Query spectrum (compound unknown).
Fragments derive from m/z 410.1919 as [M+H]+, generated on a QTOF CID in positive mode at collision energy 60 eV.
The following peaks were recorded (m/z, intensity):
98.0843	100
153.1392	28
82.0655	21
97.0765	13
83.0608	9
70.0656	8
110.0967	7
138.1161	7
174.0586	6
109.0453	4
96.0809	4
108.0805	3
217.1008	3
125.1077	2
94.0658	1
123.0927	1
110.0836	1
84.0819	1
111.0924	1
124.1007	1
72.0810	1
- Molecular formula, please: C20H28FN3O3S
- What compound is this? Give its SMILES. O=C(CN1CCN(C2CCS(=O)(=O)C2)CC1)N(Cc1ccccc1F)C1CC1
